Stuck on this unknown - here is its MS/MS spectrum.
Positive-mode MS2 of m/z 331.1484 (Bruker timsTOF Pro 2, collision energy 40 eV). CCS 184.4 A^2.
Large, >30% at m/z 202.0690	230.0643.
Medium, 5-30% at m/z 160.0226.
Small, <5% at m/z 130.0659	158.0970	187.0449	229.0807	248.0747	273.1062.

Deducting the [M+H]+ adduct from the precursor gives 331.1484 - 1.0073 = 330.1411 Da.
Elemental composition C18H22N2O2S (+2.8 ppm, RDBE 9), picked from 59 formulas within 10 ppm.
Fragment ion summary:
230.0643 C13H12NOS+, loss of C5H11NO
202.0690 C12H12NS+, loss of C6H11NO2
160.0226 C9H6NS+, loss of C9H17NO2
Structural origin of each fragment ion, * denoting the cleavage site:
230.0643 *C(=O)c1csc(-c2ccc(C(C)C)cc2)n1
202.0690 *c1csc(-c2ccc(C(C)C)cc2)n1
160.0226 *c1ccc(-c2nc(*)cs2)cc1
Output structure CC1CN(C(=O)c2csc(-c3ccc(C(C)C)cc3)n2)CCO1, formula C18H22N2O2S.
